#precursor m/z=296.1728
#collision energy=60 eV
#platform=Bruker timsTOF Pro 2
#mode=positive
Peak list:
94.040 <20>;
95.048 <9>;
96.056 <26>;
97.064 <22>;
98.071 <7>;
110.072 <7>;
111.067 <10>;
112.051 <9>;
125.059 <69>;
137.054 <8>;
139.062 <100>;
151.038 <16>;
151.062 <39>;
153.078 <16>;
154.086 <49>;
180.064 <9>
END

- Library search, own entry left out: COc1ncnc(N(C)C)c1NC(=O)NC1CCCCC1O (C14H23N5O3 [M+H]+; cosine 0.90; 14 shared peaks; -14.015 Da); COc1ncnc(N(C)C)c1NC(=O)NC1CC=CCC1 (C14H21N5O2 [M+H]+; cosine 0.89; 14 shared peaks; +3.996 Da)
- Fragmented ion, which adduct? [M+H]+
- Proposed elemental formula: C13H21N5O3
- Major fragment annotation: 153.078 C6H9N4O+; 151.062 C6H7N4O+; 139.062 C5H7N4O+; 110.072 C5H8N3+; 97.064 C6H9O+; 96.056 C4H6N3+; 95.048 C6H7O+; 94.040 C4H4N3+
- Best-matching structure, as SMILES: COc1ncnc(N(C)C)c1NC(=O)NC1(C)CCOC1
